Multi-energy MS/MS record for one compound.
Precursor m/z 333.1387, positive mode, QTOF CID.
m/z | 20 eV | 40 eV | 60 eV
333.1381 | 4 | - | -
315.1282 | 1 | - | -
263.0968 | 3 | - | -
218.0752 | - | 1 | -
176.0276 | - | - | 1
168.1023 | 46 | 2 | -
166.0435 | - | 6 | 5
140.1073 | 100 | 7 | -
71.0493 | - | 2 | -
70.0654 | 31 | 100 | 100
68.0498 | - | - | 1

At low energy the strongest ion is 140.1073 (C8H14NO+), but at high energy 70.0654 (C4H8N+) outgrows it.
Name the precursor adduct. [M+H]+. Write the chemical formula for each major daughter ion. 168.1023 C9H14NO2+, 140.1073 C8H14NO+, 70.0654 C4H8N+. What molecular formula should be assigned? C16H20N4O2S. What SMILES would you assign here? CCCC(=O)N1CCCC1C(=O)Nc1cc(-c2cccs2)n[nH]1.
